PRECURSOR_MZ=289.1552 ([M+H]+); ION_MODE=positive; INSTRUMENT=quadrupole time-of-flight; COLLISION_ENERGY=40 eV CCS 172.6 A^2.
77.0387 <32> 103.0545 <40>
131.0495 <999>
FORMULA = C16H20N2O3
FRAGMENTS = 131.0495 C9H7O+; 103.0545 C8H7+; 77.0387 C6H5+
NAME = 3-{4-[(1-benzofuran-2-yl)methyl]piperazin-1-yl}propanoic acid
SMILES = O=C(O)CCN1CCN(Cc2cc3ccccc3o2)CC1
